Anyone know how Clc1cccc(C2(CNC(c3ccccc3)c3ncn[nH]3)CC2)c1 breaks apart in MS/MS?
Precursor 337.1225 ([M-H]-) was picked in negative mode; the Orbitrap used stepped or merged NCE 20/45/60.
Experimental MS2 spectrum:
# SMALL
156.0555 [C9H6N3-]
# MEDIUM
41.0139	68.0247 [C2H2N3-]	158.0712 [C9H8N3-]	185.0820 [C10H9N4-]
# LARGE
157.0634 [C9H7N3-]	337.1215 [C19H18ClN4-]
